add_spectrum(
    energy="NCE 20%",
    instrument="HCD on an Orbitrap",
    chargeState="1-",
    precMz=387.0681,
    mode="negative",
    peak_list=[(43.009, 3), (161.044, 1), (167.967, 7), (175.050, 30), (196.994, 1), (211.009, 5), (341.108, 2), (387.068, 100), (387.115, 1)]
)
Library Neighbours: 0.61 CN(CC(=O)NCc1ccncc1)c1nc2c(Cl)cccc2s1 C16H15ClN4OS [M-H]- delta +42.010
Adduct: [M-H]-
Neutral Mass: 388.0761
Formula: C18H17ClN4O2S
Fragments: 167.967 C7H3ClNS-
Smiles: CC(=O)Nc1ccc(NC(=O)CN(C)c2nc3c(Cl)cccc3s2)cc1
